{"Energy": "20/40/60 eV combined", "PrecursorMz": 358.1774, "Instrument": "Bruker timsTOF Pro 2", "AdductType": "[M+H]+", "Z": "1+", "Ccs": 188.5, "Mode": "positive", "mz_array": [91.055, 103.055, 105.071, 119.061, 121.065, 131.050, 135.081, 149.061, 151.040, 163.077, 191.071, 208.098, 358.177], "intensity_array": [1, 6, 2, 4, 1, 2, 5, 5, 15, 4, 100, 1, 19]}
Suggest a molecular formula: C19H23N3O4
Give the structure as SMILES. c1c(OC2CC2)ccc(C(=O)N2CC(OC)CC2c2ncc[nH]2)c1OC
Name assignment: 2-[(4R)-1-(4-cyclopropoxy-2-methoxybenzoyl)-4-methoxypyrrolidin-2-yl]-1H-imidazole
